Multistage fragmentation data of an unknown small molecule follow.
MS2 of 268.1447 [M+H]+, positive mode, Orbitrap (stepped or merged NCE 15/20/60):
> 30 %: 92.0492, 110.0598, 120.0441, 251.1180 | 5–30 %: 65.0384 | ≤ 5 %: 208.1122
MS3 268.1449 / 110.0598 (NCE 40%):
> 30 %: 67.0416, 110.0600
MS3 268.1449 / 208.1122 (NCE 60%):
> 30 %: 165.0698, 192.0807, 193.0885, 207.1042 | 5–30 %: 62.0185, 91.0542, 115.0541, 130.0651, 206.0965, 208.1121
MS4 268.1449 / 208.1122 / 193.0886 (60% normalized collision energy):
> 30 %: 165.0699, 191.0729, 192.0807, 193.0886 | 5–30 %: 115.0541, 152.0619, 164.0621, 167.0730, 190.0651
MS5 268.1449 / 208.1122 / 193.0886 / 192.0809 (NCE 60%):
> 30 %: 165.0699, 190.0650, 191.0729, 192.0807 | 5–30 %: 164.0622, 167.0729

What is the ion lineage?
C16H18N3O+, minus CH4N2O gives C15H14N+, minus CH3 gives C14H11N+, minus H gives C14H10N+
Formula: C16H17N3O
What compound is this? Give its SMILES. Cc1cncc(C(=O)NC2Cc3ccccc3C2N)c1
